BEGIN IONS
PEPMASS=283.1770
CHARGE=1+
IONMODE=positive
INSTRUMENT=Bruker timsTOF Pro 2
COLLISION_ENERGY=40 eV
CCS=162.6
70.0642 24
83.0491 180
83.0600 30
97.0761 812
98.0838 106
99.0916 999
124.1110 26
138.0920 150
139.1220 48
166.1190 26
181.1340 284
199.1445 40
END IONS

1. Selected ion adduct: [M+H]+
2. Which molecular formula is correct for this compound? C13H22N4O3
3. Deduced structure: CC(C)(O)CC(=O)N1CCN(C)C(c2nc(C)no2)C1
